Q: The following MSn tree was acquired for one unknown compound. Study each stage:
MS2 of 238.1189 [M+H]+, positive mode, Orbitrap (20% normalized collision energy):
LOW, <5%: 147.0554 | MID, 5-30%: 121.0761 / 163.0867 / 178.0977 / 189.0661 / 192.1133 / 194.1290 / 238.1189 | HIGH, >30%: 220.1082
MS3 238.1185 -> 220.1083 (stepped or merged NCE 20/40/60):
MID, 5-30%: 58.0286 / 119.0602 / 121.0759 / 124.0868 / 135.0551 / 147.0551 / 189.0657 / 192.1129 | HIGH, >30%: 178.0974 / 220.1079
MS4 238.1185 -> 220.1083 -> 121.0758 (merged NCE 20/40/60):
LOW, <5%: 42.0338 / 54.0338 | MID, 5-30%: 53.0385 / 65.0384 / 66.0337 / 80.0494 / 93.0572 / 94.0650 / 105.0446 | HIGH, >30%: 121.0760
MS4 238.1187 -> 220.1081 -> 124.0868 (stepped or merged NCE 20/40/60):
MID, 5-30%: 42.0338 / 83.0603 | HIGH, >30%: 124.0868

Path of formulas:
C11H16N3O3+ -(H2O)-> C11H14N3O2+ -(C4H5NO2)-> C7H9N2+
C11H16N3O3+ -(H2O)-> C11H14N3O2+ -(C5H4O2)-> C6H10N3+
Q: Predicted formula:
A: C11H15N3O3
Q: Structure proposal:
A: CN1C(=O)CCC(C(=O)O)C1c1cnn(C)c1
Q: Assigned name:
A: 1-methyl-2-(1-methyl-1H-pyrazol-4-yl)-6-oxopiperidine-3-carboxylic acid
